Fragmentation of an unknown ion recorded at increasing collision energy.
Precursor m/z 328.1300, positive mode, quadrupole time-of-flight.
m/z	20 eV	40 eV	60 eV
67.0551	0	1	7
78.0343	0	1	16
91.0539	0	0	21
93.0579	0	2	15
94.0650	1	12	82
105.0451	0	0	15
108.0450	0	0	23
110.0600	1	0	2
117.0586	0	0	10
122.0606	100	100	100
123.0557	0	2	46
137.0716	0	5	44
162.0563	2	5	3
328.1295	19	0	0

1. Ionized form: [M+H]+
2. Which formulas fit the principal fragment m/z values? 137.0716 C7H9N2O+, 123.0557 C6H7N2O+, 122.0606 C7H8NO+, 108.0450 C6H6NO+, 105.0451 C6H5N2+, 94.0650 C6H8N+, 93.0579 C6H7N+, 78.0343 C5H4N+
3. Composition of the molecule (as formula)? C17H17N3O4
4. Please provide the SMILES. COc1ccc(CNC(=O)C(C)n2c(=O)oc3ccccc32)cn1
